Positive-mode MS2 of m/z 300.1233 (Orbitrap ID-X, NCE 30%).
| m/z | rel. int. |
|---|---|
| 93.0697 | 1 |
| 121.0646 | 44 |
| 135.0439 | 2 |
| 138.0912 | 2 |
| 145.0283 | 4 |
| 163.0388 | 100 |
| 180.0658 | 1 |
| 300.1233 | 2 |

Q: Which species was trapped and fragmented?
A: [M+H]+
Q: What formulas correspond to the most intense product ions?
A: 163.0388 C9H7O3+, 145.0283 C9H5O2+, 121.0646 C8H9O+
Q: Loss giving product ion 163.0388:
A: C8H11NO
Q: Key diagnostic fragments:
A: 163.0388 = caffeoyl acylium
Q: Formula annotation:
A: C17H17NO4
Q: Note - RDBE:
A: 10
Q: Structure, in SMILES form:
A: O=C(C=Cc1ccc(O)c(O)c1)NCCc1ccc(O)cc1
Q: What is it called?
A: n-trans-caffeoyltyramine
Q: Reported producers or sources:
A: Lycium chinense, Limoniastrum guyonianum and others
